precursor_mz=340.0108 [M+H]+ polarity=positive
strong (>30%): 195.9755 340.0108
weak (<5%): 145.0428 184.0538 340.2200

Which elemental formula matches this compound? C13H14BrN3OS
Which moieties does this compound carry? thioether; benzene ring; aryl bromide
Inferred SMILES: CCC1SC(NN=C(C)c2ccc(Br)cc2)=NC1=O
Instrument: Orbitrap ID-X
Which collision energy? NCE 20%
